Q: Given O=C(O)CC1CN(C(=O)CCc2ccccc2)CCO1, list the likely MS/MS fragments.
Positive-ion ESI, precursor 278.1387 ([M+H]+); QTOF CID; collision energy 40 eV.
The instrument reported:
Abundant (over 30%): [105.070]
Less abundant (5 to 30%): [77.039,79.055,85.029,86.061,91.055,100.076,103.055,110.061,128.071,146.082]
Low abundance (up to 5%): [82.066]
